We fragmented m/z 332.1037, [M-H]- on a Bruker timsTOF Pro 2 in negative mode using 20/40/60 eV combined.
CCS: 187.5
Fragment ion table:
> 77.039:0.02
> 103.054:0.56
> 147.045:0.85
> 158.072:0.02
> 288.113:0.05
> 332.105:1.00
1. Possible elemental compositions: C19H15N3O3 (-1.1 ppm), C10H21ClFN3O6 (+2.1 ppm), C11H22ClF2N3O2S (+6.1 ppm), C10H20N7O2PS (-8.1 ppm), C12H23F3NO2PS (-8.8 ppm); 70 CHNOPSFCl formulas within 10 ppm
2. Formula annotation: C19H15N3O3
3. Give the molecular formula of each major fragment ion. 288.113 C18H14N3O-; 147.045 C9H7O2-; 103.054 C8H7-
4. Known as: 2-(3-oxo-1,3-dihydro-2-benzofuran-1-yl)-N-(1-phenyl-1H-pyrazol-5-yl)acetamide
5. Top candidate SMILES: O=C(CC1OC(=O)c2ccccc21)Nc1ccnn1-c1ccccc1
